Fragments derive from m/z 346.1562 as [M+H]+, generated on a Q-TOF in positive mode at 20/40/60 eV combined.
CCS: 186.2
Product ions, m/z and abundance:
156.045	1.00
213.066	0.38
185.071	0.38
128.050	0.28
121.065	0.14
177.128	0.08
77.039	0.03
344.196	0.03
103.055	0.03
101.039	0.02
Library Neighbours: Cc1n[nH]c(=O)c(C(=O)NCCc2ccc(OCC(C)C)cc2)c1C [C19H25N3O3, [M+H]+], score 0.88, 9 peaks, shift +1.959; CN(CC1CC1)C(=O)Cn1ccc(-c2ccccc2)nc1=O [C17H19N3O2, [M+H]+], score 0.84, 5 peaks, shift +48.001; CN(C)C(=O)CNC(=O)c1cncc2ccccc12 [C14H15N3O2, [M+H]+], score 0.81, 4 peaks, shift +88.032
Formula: C21H19N3O2
Fragments: 213.066 C12H9N2O2+; 185.071 C11H9N2O+; 156.045 C10H6NO+; 128.050 C9H6N+; 77.039 C6H5+
Name: N-[2-oxo-2-(1,2,3,4-tetrahydroquinolin-1-yl)ethyl]quinoline-8-carboxamide
Smiles: O=C(NCC(=O)N1CCCc2ccccc21)c1cccc2cccnc12
